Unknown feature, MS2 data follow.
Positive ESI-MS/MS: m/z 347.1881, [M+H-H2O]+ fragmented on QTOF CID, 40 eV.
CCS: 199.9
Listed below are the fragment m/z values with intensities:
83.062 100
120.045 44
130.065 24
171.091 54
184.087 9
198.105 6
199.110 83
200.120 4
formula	C21H24N4O2
groups	secondary amine, benzene ring, pyridine, imidazole
smiles	Cc1cc(CNC2CCOC2c2nccn2C)ccc1Oc1cccnc1
